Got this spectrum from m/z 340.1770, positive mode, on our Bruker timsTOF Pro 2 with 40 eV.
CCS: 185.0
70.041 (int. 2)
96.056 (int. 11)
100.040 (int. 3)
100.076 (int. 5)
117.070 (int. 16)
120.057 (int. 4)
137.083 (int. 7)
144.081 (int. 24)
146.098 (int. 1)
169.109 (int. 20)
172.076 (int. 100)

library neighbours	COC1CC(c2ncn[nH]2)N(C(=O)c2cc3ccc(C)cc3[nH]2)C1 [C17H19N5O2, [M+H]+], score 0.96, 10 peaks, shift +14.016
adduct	[M+H]+
formula	C18H21N5O2
smiles	COC1CC(c2ncn[nH]2)N(C(=O)c2cc3c(C)cc(C)cc3[nH]2)C1
